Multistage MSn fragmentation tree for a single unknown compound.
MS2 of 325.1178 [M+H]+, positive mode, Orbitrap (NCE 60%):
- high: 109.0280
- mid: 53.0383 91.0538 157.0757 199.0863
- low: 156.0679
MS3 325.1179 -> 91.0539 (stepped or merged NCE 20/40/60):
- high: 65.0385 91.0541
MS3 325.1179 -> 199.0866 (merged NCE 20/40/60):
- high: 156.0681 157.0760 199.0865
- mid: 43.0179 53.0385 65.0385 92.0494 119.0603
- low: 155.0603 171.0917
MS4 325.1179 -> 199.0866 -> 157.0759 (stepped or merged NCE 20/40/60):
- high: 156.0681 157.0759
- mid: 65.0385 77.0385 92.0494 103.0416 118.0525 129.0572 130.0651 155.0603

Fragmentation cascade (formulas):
C18H17N2O4+ -(C6H6O3)-> C12H11N2O+ -(C2H2O)-> C10H9N2+
Question: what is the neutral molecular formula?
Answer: C18H16N2O4
Question: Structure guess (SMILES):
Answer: Cc1ccc(C(=O)Nc2ccccc2NC(=O)c2ccc(C)o2)o1
